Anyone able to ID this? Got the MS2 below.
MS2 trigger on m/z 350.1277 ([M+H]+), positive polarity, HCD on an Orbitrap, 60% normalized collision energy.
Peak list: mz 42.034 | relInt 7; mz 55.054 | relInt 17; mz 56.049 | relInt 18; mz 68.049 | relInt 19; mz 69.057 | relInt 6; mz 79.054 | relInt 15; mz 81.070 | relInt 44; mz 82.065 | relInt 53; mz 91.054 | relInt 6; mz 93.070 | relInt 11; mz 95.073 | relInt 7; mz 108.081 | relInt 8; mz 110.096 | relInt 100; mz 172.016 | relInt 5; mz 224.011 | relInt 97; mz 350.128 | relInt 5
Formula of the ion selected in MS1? C17H21ClN3O3+. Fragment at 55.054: C4H7+. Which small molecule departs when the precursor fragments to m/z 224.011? C7H14N2. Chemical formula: C17H20ClN3O3. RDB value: 9. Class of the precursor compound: Benzoxazines / Benzoxazinones. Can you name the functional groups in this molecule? amide, lactam, tertiary amine, benzene ring, piperidine, aryl chloride. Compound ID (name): Azasetron. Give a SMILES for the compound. N12CCC(CC1)C(NC(=O)c1cc(Cl)cc3c1OCC(=O)N3C)C2.
